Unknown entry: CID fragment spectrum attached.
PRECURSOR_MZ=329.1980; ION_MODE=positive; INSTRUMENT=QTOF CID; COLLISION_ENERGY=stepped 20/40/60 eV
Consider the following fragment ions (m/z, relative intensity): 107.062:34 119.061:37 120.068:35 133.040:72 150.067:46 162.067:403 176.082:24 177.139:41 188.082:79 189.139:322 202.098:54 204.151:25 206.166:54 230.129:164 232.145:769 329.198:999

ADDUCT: [M+H]+
FORMULA: C18H24N4O2
GROUPS: aniline nitrogen, urea, pyridine, piperidine, furan
NAME: 3-[(furan-2-yl)methyl]-1-{[6-(4-methylpiperidin-1-yl)pyridin-3-yl]methyl}urea
SMILES: CC1CCN(c2ccc(CNC(=O)NCc3ccco3)cn2)CC1
